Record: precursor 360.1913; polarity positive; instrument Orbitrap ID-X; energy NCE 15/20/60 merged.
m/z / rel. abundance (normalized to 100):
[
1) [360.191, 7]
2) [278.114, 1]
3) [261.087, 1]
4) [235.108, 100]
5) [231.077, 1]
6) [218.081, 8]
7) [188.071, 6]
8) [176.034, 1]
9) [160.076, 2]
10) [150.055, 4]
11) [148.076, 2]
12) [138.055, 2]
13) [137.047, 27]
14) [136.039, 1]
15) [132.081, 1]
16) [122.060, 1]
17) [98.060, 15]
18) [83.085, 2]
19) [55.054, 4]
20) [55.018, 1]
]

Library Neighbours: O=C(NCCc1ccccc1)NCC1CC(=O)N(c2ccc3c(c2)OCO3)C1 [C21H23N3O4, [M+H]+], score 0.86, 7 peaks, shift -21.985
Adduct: [M+H]+
Neutral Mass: 359.1845
Candidate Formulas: C11H29N5O6S (+0.5 ppm), C19H25N3O4 (-1.3 ppm), C12H22FN9O3 (+3.0 ppm), C14H28F3N3O2S (-3.9 ppm); 24 CHNOPSFCl formulas within 5 ppm
Formula: C19H25N3O4
Fragments: 235.108 C12H15N2O3+, 218.081 C12H12NO3+, 188.071 C11H10NO2+, 137.047 C7H7NO2+, 98.060 C5H8NO+
Smiles: O=C(NCC1CC(=O)N(c2ccc3c(c2)OCO3)C1)NC1CCCCC1
